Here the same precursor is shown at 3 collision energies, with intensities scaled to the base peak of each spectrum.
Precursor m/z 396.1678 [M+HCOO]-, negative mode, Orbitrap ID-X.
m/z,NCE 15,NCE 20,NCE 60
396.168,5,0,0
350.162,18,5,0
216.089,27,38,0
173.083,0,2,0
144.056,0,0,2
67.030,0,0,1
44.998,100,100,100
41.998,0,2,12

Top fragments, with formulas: 350.162 C19H20N5O2-; 216.089 C10H10N5O-; 41.998 CNO-. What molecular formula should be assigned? C19H21N5O2. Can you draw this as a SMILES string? COc1cccc(CCNC(=O)NCc2ccc(-n3ccnc3)nc2)c1.
